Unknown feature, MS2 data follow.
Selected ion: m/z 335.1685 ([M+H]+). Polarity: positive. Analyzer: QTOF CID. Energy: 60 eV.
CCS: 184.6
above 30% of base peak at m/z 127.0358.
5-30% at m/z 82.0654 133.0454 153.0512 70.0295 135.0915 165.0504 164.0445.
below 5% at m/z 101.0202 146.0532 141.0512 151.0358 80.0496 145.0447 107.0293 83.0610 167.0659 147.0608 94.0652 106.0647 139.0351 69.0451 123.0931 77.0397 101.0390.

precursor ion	C17H21F2N4O+
formula	C17H20F2N4O
rdbe	9
smiles	CCn1nncc1C(=O)N1CCC(Cc2ccc(F)c(F)c2)CC1
